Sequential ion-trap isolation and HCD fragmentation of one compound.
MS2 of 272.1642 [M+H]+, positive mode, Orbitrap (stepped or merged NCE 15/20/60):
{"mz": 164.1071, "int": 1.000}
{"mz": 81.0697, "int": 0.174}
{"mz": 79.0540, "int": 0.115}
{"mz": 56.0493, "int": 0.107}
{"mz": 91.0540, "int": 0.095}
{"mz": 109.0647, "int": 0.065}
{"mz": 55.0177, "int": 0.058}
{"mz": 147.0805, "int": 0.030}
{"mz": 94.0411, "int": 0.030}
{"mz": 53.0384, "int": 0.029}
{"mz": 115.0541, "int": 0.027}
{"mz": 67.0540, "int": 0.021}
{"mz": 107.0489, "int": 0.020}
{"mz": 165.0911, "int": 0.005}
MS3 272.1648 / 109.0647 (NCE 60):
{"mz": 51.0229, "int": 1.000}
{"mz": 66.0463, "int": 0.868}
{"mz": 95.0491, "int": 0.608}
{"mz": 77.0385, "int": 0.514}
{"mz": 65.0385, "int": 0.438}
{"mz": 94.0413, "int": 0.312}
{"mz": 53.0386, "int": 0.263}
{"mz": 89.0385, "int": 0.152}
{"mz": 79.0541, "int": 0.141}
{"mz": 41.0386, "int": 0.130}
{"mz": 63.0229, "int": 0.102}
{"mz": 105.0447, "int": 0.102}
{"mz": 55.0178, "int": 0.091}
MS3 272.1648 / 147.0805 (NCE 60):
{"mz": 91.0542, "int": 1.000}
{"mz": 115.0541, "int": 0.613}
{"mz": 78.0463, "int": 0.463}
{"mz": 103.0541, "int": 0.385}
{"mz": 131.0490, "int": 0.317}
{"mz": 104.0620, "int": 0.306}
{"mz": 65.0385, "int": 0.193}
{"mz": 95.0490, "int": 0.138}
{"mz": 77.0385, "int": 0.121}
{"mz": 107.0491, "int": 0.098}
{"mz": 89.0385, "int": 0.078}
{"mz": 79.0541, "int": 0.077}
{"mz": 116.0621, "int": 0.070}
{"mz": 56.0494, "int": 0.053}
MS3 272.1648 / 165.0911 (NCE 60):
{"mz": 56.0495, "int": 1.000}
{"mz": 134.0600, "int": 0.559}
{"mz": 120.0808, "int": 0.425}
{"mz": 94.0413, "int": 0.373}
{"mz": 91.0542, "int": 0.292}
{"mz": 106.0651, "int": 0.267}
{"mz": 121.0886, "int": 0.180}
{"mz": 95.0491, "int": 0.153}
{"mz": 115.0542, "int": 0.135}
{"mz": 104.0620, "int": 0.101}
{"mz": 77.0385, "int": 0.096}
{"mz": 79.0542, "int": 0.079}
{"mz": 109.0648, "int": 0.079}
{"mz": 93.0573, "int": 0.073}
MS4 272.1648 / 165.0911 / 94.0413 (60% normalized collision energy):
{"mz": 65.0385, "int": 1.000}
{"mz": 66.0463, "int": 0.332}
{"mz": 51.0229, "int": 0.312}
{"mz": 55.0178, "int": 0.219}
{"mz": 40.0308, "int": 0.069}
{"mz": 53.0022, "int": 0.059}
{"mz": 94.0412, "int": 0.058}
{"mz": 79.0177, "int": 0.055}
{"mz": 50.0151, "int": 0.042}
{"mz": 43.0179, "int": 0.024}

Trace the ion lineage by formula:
C17H22NO2+, minus C10H13NO gives C7H9O+
C17H22NO2+, minus C7H11NO gives C10H11O+
Question: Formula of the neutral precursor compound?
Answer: C17H21NO2
Question: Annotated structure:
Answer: COc1ccc(C2(NC(=O)C3CC3C3CC3)CC2)cc1
